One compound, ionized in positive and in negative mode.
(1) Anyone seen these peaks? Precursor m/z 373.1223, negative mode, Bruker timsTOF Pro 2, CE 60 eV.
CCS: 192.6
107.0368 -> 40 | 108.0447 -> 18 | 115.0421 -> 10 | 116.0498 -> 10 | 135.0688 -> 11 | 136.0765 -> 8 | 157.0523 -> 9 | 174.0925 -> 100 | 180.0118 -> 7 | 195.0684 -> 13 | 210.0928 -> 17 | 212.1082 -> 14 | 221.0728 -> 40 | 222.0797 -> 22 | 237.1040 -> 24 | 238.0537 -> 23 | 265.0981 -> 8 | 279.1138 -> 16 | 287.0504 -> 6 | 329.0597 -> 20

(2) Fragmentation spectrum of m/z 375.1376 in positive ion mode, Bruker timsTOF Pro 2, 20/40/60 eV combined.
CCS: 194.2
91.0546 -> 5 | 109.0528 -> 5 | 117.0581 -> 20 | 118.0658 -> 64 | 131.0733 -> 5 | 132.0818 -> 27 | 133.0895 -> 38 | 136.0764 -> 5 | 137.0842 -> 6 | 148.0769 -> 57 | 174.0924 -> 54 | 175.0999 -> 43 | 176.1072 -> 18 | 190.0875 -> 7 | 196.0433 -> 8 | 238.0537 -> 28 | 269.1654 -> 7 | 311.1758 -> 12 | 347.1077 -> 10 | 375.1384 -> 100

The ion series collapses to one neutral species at 374.1296 from 373.1223 as [M-H]-, 374.1303 from 375.1376 as [M+H]+.
Predicted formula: C19H22N2O4S
Interpreted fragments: from the [M+H]+ precursor, 175.0999 C11H13NO+, 174.0924 C11H12NO+, 148.0769 C9H10NO+, 133.0895 C9H11N+, 118.0658 C8H8N+
Annotated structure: c12ccc(S(=O)(=O)Nc3cccc(OCC)c3)cc1CC(C)N2C(C)=O
